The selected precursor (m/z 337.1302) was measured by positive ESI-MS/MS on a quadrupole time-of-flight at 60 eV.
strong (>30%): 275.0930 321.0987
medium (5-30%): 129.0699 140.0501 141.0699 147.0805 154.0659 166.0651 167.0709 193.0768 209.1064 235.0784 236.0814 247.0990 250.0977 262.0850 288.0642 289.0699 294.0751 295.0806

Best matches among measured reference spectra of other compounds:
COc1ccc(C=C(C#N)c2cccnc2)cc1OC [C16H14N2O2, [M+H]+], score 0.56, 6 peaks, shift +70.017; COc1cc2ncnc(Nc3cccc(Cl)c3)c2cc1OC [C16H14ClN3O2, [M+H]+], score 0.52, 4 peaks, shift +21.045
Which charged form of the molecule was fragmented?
[M+H]+
Formula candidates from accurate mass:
C18H16N4O3 (+2.0 ppm), C12H24ClF3N2OS (-6.2 ppm), C8H17ClF4N8 (+8.5 ppm), C23H16N2O (-9.9 ppm); 67 CHNOPSFCl formulas within 10 ppm
Chemical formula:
C18H16N4O3
Compound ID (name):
1-methyl-7-[4-(propan-2-yl)phenyl]-1H,2H,3H,4H-furo[3,2-g]pteridine-2,4-dione
SMILES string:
CC(C)c1ccc(-c2cc3nc4c(=O)[nH]c(=O)n(C)c4nc3o2)cc1
